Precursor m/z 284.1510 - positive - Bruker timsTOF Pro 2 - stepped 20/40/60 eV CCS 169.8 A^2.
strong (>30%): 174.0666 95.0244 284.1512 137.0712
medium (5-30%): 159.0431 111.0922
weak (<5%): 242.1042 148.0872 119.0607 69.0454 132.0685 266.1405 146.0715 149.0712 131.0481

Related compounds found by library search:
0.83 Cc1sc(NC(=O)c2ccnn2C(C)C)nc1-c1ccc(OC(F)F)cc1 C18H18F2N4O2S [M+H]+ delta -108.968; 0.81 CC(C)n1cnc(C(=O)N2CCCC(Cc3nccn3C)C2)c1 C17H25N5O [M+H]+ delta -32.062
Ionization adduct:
[M+H]+
Candidate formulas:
C12H26FNOS2 (-0.9 ppm), C15H17N5O (+1.5 ppm), C11H22FNO6 (+2.1 ppm), C10H23FN3O3P (-8.4 ppm); 17 CHNOPSFCl formulas within 10 ppm
Give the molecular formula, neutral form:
C15H17N5O
Identify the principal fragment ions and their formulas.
174.0666 C9H8N3O+, 159.0431 C8H5N3O+, 137.0712 C7H9N2O+, 111.0922 C6H11N2+, 95.0244 C4H3N2O+
Suggested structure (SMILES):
CCCn1nccc1C(=O)Nc1nc2ccccc2n1C
